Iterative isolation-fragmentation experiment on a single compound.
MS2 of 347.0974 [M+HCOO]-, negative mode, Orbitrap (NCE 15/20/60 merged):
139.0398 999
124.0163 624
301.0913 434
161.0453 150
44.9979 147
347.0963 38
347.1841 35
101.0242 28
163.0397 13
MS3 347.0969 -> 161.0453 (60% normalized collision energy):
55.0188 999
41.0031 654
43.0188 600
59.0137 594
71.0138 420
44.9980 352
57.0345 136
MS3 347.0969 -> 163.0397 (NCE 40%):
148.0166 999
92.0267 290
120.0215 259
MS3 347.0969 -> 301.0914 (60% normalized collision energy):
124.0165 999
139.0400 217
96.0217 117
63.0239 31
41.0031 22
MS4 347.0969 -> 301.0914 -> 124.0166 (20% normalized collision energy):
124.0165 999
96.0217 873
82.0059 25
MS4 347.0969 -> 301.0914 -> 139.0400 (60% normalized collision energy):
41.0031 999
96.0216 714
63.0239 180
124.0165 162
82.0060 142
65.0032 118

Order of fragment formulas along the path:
C14H19O10- -(C8H10O5)-> C6H9O5-
C14H19O10- -(C5H12O7)-> C9H7O3-
C14H19O10- -(CH2O2)-> C13H17O8- -(C7H13O5)-> C6H4O3-
C14H19O10- -(CH2O2)-> C13H17O8- -(C6H10O5)-> C7H7O3-
{"formula": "C13H18O8", "class": "Organooxygen compounds / Carbohydrates and carbohydrate conjugates", "smiles": "COc1cc(O)cc(OC2OC(CO)C(O)C(O)C2O)c1", "name": "3-methoxy-5-hydroxyphenol-1-O-beta-d-glucopyranoside"}
